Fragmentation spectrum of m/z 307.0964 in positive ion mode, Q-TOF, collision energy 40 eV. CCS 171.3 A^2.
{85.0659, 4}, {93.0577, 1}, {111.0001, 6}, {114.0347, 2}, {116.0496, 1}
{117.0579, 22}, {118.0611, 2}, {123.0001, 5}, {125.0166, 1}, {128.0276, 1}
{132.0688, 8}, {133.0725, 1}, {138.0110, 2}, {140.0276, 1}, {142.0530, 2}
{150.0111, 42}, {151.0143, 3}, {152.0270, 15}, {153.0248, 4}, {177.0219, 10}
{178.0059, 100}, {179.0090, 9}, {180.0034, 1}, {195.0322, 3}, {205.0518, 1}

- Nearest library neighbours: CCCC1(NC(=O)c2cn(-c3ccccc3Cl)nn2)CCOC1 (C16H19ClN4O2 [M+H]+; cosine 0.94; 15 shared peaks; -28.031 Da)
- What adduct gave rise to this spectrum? [M+H]+
- Which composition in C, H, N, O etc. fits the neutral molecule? C14H15ClN4O2
- Suggested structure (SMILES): C1CC(C)(NC(=O)c2cn(-c3ccccc3Cl)nn2)CO1
